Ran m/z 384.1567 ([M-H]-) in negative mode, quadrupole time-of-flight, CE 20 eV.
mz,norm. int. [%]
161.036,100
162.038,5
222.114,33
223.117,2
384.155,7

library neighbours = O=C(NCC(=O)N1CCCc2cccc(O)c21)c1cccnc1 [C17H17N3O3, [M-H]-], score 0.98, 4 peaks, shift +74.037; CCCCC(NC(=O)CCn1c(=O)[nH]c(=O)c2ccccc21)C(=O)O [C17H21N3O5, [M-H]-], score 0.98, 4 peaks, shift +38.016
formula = C20H23N3O5
smiles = O=C(O)C1CC2CCCCC2N1C(=O)CCn1c(=O)[nH]c(=O)c2ccccc21
